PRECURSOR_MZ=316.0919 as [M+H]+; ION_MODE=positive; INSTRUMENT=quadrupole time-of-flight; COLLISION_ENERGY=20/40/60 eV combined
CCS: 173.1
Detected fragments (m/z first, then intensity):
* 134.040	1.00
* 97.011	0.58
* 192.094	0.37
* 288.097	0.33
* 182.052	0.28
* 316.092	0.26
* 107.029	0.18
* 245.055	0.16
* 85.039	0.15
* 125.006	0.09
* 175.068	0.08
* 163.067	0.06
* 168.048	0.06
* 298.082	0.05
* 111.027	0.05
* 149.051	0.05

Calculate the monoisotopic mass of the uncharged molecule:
315.0842
State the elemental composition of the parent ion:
C16H15FN3OS+
Propose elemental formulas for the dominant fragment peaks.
288.097 C15H15FN3S+, 192.094 C10H11FN3+, 182.052 C8H10N2OS+, 134.040 C8H5FN+, 97.011 C5H5S+
Peak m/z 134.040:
C8H5FN+
In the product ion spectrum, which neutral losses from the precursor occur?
CO (carbon monoxide) to 288.097
Which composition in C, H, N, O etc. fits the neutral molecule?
C16H14FN3OS
Unsaturation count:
11
Functional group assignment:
lactam; tertiary amine; nitrile; benzene ring; piperazine; thiophene; aryl fluoride
Compound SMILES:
N#Cc1ccc(F)c(CN2CCNC(=O)C2c2cccs2)c1
